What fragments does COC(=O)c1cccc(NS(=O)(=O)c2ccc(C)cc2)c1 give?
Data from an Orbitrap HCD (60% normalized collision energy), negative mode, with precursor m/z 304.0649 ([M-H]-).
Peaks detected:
(63.9621, 16)
(91.0424, 23)
(107.0500, 23)
(135.0322, 57)
(149.0477, 28)
(150.0557, 100)
(155.0168, 51)
(180.0812, 30)
(181.0895, 19)
